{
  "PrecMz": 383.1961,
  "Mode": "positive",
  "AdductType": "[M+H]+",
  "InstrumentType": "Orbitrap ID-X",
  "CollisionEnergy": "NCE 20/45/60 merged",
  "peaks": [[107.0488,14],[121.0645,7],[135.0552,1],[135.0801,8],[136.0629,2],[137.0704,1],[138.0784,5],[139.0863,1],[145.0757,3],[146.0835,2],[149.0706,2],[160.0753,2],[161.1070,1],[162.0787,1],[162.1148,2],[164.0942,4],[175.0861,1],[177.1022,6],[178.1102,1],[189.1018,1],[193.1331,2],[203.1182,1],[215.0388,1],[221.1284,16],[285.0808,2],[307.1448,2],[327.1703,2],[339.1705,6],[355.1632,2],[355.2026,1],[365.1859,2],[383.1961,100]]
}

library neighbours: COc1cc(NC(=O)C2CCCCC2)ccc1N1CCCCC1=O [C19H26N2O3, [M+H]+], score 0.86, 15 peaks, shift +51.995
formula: C22H26N2O4
fragments: 221.1284 C12H17N2O2+; 177.1022 C10H13N2O+; 135.0801 C9H11O+; 121.0645 C8H9O+; 107.0488 C7H7O+
groups: amide; lactam; methoxy; benzene ring
smiles: CCOc1ccc(CC(=O)Nc2ccc(N3CCCCC3=O)c(OC)c2)cc1
